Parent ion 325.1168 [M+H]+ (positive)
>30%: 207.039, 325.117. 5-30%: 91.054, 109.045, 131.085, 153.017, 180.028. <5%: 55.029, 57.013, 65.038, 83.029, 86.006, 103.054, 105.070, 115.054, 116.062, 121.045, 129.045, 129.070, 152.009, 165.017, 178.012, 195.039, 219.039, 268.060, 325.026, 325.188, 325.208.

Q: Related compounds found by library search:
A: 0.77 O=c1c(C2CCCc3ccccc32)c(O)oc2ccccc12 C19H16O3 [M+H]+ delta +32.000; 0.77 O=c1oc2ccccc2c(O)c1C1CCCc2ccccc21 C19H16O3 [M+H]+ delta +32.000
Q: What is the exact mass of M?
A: 324.1096
Q: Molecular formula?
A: C19H17FN2S
Q: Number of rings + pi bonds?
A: 12
Q: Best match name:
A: 4-(4-fluorophenyl)-2-(3-phenylpyrrolidin-1-yl)-1,3-thiazole
Q: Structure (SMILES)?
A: Fc1ccc(-c2csc(N3CCC(c4ccccc4)C3)n2)cc1
Q: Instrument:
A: Orbitrap ID-X, MSn scans merged into one pseudo-MS2
Q: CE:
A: merged NCE 20/40/60
